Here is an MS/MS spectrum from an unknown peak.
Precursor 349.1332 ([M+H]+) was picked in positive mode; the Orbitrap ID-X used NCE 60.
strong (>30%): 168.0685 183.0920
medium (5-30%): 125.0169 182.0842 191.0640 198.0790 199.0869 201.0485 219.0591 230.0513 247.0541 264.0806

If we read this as [M+H]+, the neutral should be 349.1332 - 1.0073 = 348.1259 Da.
Even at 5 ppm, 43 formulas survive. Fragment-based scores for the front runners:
C14H14F2N8O +0.2 ppm, 79%
C16H20N4O3S +0.9 ppm, 100%
C24H16N2O -1.0 ppm, 79%
C17H13FN8 +3.5 ppm, 73%
C10H21N8O2PS +3.9 ppm, 100%
Parsimony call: C16H20N4O3S (+0.9 ppm, RDBE 9) beats C10H21N8O2PS, which covers the fragments equally but needs more heteroatom kinds.
Sub-formulas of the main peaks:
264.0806 C12H14N3O2S+, loss of C4H7NO
247.0541 C12H11N2O2S+, loss of C4H10N2O
230.0513 C12H10N2OS+, loss of C4H11N2O2
219.0591 C11H11N2OS+, loss of C5H10N2O2
201.0485 C11H9N2S+, loss of C5H12N2O3
191.0640 C10H11N2S+, loss of C6H10N2O3
183.0920 C12H11N2+, loss of C4H10N2O3S
Which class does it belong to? Pyridines and derivatives / Pyridinesulfonamides
Thus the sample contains Torasemide (C16H20N4O3S), drawn as Cc1cccc(Nc2ccncc2S(=O)(=O)NC(=O)NC(C)C)c1.
